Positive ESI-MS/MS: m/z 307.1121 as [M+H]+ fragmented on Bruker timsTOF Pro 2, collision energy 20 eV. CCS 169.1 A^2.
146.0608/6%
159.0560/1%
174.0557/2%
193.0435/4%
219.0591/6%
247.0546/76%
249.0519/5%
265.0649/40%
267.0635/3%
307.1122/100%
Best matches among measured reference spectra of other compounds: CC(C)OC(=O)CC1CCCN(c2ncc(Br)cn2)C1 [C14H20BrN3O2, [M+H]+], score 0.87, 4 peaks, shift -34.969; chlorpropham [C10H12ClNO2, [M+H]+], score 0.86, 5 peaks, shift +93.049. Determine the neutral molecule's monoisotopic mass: 306.1038. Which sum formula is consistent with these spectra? C15H18N2O3S. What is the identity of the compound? propyl 2-[(3-methyl-4-oxo-3,4-dihydroquinazolin-2-yl)sulfanyl]propanoate. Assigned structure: O(CCC)C(=O)C(C)Sc1nc2ccccc2c(=O)n1C.
